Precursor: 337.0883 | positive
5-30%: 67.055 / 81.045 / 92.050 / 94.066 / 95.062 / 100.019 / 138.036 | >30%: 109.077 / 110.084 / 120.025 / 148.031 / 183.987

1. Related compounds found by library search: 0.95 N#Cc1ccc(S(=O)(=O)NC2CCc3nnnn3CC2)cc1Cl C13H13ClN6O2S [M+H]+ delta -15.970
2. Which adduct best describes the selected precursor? [M+H]+
3. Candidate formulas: C13H13FN6O2S (+1.6 ppm), C18H15F3OS (+4.3 ppm), C11H19ClF2O7 (+6.8 ppm), C10H23ClFN2O3PS (-8.7 ppm); 101 CHNOPSFCl formulas within 10 ppm
4. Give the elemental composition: C13H13FN6O2S
5. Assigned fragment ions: 183.987 C7H3FNO2S+; 120.025 C7H3FN+; 100.019 C7H2N+
6. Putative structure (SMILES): N#Cc1ccc(S(=O)(=O)NC2CCc3nnnn3CC2)cc1F
7. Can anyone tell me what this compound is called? 4-cyano-3-fluoro-N-{5H,6H,7H,8H,9H-[1,2,3,4]tetrazolo[1,5-a]azepin-7-yl}benzene-1-sulfonamide
8. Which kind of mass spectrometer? Bruker timsTOF Pro 2
9. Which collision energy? 40 eV
10. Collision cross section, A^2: 182.1
